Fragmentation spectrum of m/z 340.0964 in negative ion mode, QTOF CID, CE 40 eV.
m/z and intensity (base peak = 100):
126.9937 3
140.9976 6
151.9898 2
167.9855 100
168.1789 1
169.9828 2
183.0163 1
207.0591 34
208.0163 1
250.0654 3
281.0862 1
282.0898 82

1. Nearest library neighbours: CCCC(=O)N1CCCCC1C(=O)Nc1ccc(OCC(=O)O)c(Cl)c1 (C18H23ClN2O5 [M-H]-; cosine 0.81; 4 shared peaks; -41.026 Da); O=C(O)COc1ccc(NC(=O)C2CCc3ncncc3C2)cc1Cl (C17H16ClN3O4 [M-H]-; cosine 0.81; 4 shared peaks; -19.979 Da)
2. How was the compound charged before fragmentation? [M-H]-
3. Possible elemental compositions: C16H20ClNO5 (+2.0 ppm), C18H11N7O (+3.4 ppm), C14H25ClFNOS2 (-3.9 ppm); 75 CHNOPSFCl formulas within 10 ppm
4. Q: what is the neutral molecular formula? C16H20ClNO5
5. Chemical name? 2-[2-chloro-4-(1-methoxycyclohexaneamido)phenoxy]acetic acid
6. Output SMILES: COC1(C(=O)Nc2ccc(OCC(=O)O)c(Cl)c2)CCCCC1
